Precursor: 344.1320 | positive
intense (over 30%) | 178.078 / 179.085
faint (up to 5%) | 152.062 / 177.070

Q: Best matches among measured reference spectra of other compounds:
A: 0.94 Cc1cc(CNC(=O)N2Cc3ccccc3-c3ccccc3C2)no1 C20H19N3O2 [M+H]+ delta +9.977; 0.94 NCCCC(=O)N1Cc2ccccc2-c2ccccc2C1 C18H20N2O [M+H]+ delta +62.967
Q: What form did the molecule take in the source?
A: [M+H]+
Q: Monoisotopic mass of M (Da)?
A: 343.1242
Q: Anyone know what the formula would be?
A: C19H21NO3S
Q: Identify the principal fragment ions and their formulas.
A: 179.085 C14H11+, 178.078 C14H10+, 177.070 C14H9+
Q: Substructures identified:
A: amide; sulfone; benzene ring
Q: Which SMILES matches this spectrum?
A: CCCS(=O)(=O)CC(=O)N1Cc2ccccc2-c2ccccc2C1
Q: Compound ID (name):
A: 1-{9-azatricyclo[9.4.0.0,2,7]pentadeca-1(15),2,4,6,11,13-hexaen-9-yl}-2-(propane-1-sulfonyl)ethan-1-one
Q: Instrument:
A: Bruker timsTOF Pro 2
Q: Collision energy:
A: 60 eV
Q: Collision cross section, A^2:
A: 180.4
